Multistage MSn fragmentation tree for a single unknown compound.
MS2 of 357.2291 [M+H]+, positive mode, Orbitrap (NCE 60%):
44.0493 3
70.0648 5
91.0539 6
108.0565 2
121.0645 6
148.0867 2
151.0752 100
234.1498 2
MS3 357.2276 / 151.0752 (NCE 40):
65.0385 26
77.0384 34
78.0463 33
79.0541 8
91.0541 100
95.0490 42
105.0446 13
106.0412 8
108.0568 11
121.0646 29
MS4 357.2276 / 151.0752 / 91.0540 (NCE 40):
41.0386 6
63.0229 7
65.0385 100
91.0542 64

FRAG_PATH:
C20H29N4O2+, minus C11H18N4 gives C9H11O2+, minus C2H4O2 gives C7H7+
MolecularFormula:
C20H28N4O2
What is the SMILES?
COc1cc(CN2CCCC(N(C)c3ncc(C)cn3)C2)cc(OC)c1
Annotated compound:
N-{1-[(3,5-dimethoxyphenyl)methyl]piperidin-3-yl}-N,5-dimethylpyrimidin-2-amine
